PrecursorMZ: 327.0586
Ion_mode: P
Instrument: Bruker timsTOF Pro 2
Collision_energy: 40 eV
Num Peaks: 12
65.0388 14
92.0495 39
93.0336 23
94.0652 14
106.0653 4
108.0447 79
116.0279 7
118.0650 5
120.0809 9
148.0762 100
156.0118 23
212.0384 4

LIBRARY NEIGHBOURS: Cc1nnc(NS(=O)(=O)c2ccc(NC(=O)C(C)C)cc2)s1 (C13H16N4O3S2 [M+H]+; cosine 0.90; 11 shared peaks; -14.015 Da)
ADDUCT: [M+H]+
CANDIDATE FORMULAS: C10H15ClN2O8 (-1.1 ppm), C12H14N4O3S2 (+1.8 ppm), C13H15N2O4PS (+7.1 ppm); 104 CHNOPSFCl formulas within 10 ppm
FORMULA: C12H14N4O3S2
PRECURSOR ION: C12H15N4O3S2+
FRAGMENTS: 156.0118 C6H6NO2S+; 148.0762 C9H10NO+; 120.0809 C8H10N+; 118.0650 C8H8N+; 116.0279 C3H6N3S+; 106.0653 C7H8N+; 94.0652 C6H8N+; 92.0495 C6H6N+
RDBE: 8
SMILES: O=C(CC)Nc1ccc(S(=O)(=O)Nc2nnc(C)s2)cc1
